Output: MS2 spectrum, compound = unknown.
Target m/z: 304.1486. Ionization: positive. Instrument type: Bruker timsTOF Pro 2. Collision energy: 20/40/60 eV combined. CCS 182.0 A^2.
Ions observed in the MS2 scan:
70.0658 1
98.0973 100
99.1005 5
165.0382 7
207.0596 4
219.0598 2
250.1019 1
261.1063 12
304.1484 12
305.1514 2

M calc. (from [M+H]+): 304.1486 - 1.0073 = 303.1413 Da
With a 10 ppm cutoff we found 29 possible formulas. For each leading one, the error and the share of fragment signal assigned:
C8H23ClFN7S +1.7 ppm, 95%
C11H16F3N7 -2.0 ppm, 95%
C16H21N3OS +2.6 ppm, 95%
C13H19F6N -2.8 ppm, 90%
C14H26NO2PS -2.8 ppm, 94%
Coverage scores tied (C16H21N3OS, C11H16F3N7); formula set to C16H21N3OS (+2.6 ppm, RDBE 8).
Fragment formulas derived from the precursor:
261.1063 C14H17N2OS+, loss of C2H5N
207.0596 C10H11N2OS+, loss of C6H11N
98.0973 C6H12N+, loss of C10H10N2OS
ID: CN(Cc1nnc(-c2cc3c(s2)CCCC3)o1)CC1CC1  FORMULA: C16H21N3OS
